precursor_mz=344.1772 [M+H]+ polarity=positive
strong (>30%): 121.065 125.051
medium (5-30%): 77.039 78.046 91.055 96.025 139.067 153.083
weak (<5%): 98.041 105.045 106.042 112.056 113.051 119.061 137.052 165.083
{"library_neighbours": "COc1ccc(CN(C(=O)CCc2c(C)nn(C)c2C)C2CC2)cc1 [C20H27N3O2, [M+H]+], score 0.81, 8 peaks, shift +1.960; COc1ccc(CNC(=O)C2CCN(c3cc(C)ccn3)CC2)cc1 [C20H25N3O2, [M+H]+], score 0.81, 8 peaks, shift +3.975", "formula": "C19H22FN3O2", "rdbe": "10", "smiles": "COc1ccc(CC(=O)N2CCCN(c3ncccc3F)CC2)cc1", "instrument": "Bruker timsTOF Pro 2", "collision_energy": "60 eV", "ccs": "169.3"}
